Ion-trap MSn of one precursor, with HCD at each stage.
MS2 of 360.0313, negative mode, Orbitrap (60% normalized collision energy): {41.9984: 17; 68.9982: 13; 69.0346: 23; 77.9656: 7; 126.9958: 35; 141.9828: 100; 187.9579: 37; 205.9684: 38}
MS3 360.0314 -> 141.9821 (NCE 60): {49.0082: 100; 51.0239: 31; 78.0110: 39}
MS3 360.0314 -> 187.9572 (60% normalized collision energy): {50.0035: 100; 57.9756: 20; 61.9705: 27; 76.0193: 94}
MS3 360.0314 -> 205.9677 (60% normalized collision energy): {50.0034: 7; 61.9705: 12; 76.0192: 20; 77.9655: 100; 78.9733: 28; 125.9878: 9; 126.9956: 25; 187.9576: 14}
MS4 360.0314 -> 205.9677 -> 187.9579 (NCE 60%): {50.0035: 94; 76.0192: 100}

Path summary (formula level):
C14H15ClNO6S- -(C8H12O4)-> C6H3ClNO2S-
C14H15ClNO6S- -(C8H10O3)-> C6H5ClNO3S- -(H2O)-> C6H3ClNO2S-
What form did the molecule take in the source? [M-H]-. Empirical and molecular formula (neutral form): C14H16ClNO6S. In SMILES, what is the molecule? COCCOc1ccc(Cl)cc1S(=O)(=O)NC(=O)C1=COCC1.
